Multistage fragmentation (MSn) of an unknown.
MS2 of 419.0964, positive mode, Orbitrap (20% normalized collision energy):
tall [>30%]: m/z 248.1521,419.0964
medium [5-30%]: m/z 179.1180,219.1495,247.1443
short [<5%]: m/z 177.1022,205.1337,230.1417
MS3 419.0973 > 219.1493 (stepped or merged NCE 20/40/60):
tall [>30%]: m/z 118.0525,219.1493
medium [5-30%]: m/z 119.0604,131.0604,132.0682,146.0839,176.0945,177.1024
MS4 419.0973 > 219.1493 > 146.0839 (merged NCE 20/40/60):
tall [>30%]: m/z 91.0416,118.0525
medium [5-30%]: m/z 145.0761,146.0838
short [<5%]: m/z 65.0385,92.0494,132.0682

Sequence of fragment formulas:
C20H24BrN2O3+ -(C7H5BrO2)-> C13H19N2O+ -(C4H9O)-> C9H10N2+
1. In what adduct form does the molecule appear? [M+H]+
2. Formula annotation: C20H23BrN2O3
3. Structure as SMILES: CC(C)(Oc1ccc(Br)cc1)C(=O)Nc1ccccc1N1CCOCC1
